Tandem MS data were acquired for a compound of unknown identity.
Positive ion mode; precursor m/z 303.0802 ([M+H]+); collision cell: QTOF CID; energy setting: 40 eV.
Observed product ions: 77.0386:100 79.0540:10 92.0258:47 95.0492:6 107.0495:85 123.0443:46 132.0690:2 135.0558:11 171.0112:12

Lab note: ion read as [M+H]+, so M = 303.0802 - 1.0073 = 302.0729 Da.
Accurate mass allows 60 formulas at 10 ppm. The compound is C15H14N2O3S (+1.4 ppm, 10 rings plus double bonds).
Taking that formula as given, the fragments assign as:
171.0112 C7H7O3S+, loss of C8H8N2
107.0495 C7H7O+, loss of C8H8N2O2S
95.0492 C6H7O+, loss of C9H8N2O2S
92.0258 C6H4O+, loss of C9H11N2O2S
79.0540 C6H7+, loss of C9H8N2O3S
77.0386 C6H5+, loss of C9H10N2O3S; phenyl
Product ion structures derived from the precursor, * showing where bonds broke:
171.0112 *S(=O)(=O)c1ccc(OC)cc1
107.0495 *c1ccc(OC)cc1
95.0492 *Oc1ccc(*)cc1
92.0258 *Oc1ccc(*)cc1
All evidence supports C15H14N2O3S with the connectivity COc1ccc(S(=O)(=O)n2c(C)nc3ccccc32)cc1.
